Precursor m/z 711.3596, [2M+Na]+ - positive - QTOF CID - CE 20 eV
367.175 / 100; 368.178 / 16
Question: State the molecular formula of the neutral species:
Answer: C18H24N4O3
Question: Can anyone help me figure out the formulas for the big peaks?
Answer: 367.175 C18H24N4NaO3+
